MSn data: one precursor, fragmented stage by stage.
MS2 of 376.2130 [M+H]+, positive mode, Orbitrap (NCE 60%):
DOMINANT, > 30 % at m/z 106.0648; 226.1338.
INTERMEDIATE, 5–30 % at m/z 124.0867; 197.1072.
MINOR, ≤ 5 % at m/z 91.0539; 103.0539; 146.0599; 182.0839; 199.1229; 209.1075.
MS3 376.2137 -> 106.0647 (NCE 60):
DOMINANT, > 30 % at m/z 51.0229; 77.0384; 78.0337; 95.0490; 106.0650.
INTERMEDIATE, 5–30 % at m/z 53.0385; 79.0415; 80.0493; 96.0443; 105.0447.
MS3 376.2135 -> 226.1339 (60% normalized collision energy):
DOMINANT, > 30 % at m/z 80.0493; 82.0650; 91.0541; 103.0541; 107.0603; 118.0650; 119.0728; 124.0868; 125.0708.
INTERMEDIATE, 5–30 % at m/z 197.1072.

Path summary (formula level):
C22H26N5O+ -(C15H18N4O)-> C7H8N+
C22H26N5O+ -(C8H10N2O)-> C14H16N3+
Q: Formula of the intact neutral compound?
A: C22H25N5O
Q: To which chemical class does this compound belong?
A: Amino acids, peptides, and analogues
Q: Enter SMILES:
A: Cc1cc(C)nc(NC(Cc2ccccc2)C(=O)NCCc2ccncc2)n1
